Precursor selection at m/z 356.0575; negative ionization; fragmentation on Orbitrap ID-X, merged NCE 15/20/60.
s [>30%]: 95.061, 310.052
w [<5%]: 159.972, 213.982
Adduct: [M+HCOO]-
Neutral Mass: 311.0592
Candidate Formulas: C9H11F6NO4 (+0.2 ppm), C14H15Cl2N3O (+0.3 ppm), C10H16ClFN3O3P (-2.9 ppm), C12H13F4NO2S (-3.3 ppm), C12H14ClN5OS (-4.7 ppm); 34 CHNOPSFCl formulas within 5 ppm
Formula: C14H15Cl2N3O
Precursor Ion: C15H16Cl2N3O3-
Fragments: 310.052 C14H14Cl2N3O-; 95.061 C5H7N2-
Rdbe: 8
Smiles: Cc1cc(C)n(CCC(=O)Nc2cc(Cl)cc(Cl)c2)n1
